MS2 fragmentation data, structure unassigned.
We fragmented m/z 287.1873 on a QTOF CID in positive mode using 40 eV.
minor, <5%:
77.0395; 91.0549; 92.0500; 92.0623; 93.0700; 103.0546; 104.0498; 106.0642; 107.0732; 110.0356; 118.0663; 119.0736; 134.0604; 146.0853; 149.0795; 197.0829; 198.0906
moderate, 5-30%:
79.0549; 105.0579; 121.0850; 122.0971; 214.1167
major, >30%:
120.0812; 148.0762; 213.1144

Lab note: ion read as [M+H]+, so M = 287.1873 - 1.0073 = 286.1800 Da.
Formula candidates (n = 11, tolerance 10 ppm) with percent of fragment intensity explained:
C13H23FN4O2 -1.7 ppm, 45%
C16H22N4O +2.3 ppm, 92%
C14H27N2O2P -3.5 ppm, 41%
C9H19FN10 +7.7 ppm, 76%
The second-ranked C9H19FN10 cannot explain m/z 110.0356, whereas C16H22N4O assigns it as C4H4N3O+.
The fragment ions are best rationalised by C16H22N4O (delta +2.3 ppm, RDBE 8).
Reading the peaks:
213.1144 C12H13N4+, loss of C4H10O
148.0762 C9H10NO+, loss of C7H13N3
120.0812 C8H10N+, loss of C8H13N3O
105.0579 C7H7N+, loss of C9H16N3O
79.0549 C6H7+, loss of C10H16N4O
Candidate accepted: CC(C)Cn1nccc1NC(=O)c1cccc(N(C)C)c1, C16H22N4O.
